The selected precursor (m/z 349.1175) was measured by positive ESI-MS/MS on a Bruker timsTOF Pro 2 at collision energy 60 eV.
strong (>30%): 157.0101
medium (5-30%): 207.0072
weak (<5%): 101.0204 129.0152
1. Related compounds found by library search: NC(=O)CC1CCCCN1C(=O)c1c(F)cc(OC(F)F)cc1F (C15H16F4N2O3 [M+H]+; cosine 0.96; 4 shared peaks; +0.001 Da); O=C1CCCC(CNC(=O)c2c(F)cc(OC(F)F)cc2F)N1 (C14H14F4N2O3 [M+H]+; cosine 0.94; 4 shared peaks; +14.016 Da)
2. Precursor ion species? [M+H]+
3. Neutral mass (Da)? 348.1097
4. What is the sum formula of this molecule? C15H16F4N2O3
5. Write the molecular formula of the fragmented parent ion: C15H17F4N2O3+
6. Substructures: amide; benzene ring; piperazine; aryl fluoride
7. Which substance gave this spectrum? 1-{4-[4-(difluoromethoxy)-2,6-difluorobenzoyl]piperazin-1-yl}propan-1-one
8. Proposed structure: C1CN(C(=O)CC)CCN1C(=O)c1c(F)cc(OC(F)F)cc1F
